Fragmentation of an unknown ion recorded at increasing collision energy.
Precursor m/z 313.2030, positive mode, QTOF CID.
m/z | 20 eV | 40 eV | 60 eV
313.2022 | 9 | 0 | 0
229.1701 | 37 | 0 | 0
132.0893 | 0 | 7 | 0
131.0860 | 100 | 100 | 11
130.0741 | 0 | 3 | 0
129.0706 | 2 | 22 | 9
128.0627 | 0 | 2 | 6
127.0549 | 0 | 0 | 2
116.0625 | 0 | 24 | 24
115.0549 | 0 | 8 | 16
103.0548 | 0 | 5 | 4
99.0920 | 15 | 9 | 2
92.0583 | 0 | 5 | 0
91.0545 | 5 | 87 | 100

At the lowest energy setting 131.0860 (C10H11+) is the base peak; at the highest, 91.0545 (C7H7+) is.
Q: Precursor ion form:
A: [M+H]+
Q: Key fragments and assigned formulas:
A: 229.1701 C15H21N2+; 131.0860 C10H11+; 129.0706 C10H9+; 116.0625 C9H8+; 115.0549 C9H7+; 99.0920 C5H11N2+; 91.0545 C7H7+
Q: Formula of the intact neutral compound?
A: C18H24N4O
Q: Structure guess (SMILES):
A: Cc1noc(C2CN(CC3CC3c3ccccc3)CCN2C)n1
